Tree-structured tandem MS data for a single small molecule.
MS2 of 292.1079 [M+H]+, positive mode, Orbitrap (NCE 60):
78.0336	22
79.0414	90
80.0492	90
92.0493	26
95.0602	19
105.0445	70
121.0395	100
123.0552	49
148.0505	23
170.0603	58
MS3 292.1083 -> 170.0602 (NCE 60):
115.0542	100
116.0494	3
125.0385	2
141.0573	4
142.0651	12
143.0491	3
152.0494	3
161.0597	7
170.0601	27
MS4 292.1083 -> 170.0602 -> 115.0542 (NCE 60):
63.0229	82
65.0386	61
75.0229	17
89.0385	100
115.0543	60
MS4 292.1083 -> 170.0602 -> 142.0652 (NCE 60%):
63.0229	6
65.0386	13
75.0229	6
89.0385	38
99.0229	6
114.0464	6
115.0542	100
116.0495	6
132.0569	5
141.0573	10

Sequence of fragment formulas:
C17H14N3O2+ -(C6H6N2O)-> C11H8NO+ -(C2HNO)-> C9H7+
C17H14N3O2+ -(C6H6N2O)-> C11H8NO+ -(CO)-> C10H8N+
Question: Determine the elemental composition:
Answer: C17H13N3O2
Question: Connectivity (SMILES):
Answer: O=C(NN=Cc1c(O)ccc2ccccc12)c1ccncc1
